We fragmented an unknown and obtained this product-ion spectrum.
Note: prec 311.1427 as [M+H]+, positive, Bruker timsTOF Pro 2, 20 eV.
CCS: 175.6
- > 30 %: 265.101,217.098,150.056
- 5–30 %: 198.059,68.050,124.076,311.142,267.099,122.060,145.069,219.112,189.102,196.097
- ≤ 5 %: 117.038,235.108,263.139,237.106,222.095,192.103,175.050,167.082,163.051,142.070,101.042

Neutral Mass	310.1351
Neutral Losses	C2H6O (ethanol) to 265.101
Formula	C15H22N2O3S
Groups	amide, thioether
Smiles	CCOC1CC(NC(=O)c2onc3c2CCCC3)C1SC
